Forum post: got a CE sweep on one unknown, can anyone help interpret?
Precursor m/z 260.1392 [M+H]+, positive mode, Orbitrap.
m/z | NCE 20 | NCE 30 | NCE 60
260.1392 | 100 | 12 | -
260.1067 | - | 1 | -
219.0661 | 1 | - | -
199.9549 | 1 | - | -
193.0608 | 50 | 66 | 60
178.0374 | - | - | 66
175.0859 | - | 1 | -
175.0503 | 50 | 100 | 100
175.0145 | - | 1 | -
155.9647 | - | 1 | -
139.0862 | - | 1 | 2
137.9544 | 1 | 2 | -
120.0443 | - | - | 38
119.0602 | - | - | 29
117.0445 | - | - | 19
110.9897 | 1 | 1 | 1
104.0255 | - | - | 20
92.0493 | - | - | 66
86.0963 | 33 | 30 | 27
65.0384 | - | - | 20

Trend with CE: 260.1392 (C14H18N3O2+) dominant early, 175.0503 (C9H7N2O2+) dominant late.
{"fragments": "175.0503 C9H7N2O2+; 119.0602 C7H7N2+; 117.0445 C7H5N2+; 92.0493 C6H6N+; 86.0963 C5H12N+; 65.0384 C5H5+", "formula": "C14H17N3O2", "smiles": "N1(C(=O)c2n[nH]c3c(OC)cccc23)CCCCC1"}
